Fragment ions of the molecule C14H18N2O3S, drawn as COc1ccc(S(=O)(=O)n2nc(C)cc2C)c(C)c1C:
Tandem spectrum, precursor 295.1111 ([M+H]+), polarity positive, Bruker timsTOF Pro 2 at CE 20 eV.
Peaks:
* 79.0554 2
* 91.0555 5
* 105.0709 19
* 107.0864 19
* 117.0706 5
* 135.0814 53
* 151.0760 20
* 163.0875 6
* 199.0430 100
* 295.1126 4
CCS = 163.6
